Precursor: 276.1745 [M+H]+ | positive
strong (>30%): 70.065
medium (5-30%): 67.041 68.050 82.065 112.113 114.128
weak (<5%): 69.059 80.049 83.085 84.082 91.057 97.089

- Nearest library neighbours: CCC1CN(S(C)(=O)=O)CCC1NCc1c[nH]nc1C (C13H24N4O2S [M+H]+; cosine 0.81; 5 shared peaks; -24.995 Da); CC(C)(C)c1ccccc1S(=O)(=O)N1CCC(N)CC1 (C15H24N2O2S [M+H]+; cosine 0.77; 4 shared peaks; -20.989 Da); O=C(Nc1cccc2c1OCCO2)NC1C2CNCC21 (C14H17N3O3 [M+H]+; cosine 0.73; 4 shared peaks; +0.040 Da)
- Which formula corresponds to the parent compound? C12H25N3O2S
- Main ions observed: 114.128 C7H16N+; 112.113 C7H14N+; 82.065 C5H8N+; 70.065 C4H8N+; 68.050 C4H6N+
- Identify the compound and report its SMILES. C(C)C1CCN(S(=O)(=O)N(C)C2CC(N)C2)CC1
- Which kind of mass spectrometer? Bruker timsTOF Pro 2
- Collision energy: 60 eV
- Collision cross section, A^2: 168.0
